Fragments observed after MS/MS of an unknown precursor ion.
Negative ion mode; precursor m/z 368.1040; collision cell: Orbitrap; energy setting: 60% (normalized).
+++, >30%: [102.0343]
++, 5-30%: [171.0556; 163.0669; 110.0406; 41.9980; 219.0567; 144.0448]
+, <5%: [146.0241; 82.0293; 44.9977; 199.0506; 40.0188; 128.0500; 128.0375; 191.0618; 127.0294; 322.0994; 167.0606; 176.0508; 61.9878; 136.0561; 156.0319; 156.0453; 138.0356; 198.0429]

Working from [M+HCOO]-: M = 368.1040 - 44.9982 = 323.1058 Da.
formula_candidates=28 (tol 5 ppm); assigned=C18H14FN3O2; error=-3.7 ppm; rdbe=13
My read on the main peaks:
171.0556 C10H7N2O-, loss of C9H8FNO3
163.0669 C9H8FN2-, loss of C10H7NO4
110.0406 C6H5FN-, loss of C13H10N2O4
102.0343 C7H4N-, loss of C12H11FN2O4
41.9980 CNO-, loss of C18H15FN2O3; cyanate
All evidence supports C18H14FN3O2 with the connectivity N#Cc1ccc(C(=O)NC2CCN(c3ccc(F)cc3)C2=O)cc1.
